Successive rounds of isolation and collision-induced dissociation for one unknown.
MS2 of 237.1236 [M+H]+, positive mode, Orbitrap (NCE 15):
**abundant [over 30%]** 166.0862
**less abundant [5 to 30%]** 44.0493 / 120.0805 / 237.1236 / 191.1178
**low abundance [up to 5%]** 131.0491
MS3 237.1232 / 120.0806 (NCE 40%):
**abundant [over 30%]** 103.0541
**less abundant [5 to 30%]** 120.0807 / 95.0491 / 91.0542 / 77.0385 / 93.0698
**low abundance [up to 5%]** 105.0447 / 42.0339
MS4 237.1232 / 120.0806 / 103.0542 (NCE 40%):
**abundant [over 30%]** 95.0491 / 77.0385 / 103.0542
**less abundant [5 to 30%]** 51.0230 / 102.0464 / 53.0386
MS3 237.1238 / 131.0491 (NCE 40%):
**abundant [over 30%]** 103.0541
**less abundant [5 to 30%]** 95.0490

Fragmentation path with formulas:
C12H17N2O3+, minus C4H7NO3 gives C8H10N+, minus H3N gives C8H7+
C12H17N2O3+, minus C3H10N2O2 gives C9H7O+
{"formula": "C12H16N2O3", "class": "Organic acids and derivatives > Carboxylic acids and derivatives > Amino acids, peptides, and analogues", "smiles": "CC(N)C(=O)NC(Cc1ccccc1)C(=O)O", "name": "Ala-phe"}
